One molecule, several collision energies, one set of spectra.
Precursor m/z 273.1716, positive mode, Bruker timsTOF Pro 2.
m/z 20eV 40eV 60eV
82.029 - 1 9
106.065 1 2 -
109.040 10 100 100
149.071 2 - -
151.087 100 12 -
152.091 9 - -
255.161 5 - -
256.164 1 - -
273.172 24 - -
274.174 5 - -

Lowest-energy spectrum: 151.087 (C8H11N2O+) on top. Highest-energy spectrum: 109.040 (C5H5N2O+) on top.
1. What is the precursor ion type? [M+H]+
2. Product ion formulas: 151.087 C8H11N2O+; 109.040 C5H5N2O+
3. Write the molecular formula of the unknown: C15H20N4O
4. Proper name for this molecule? 5-methyl-N-[(3-methylpyridin-2-yl)methyl]-1-(propan-2-yl)-1H-pyrazole-4-carboxamide
5. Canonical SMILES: Cc1cccnc1CNC(=O)c1cnn(C(C)C)c1C
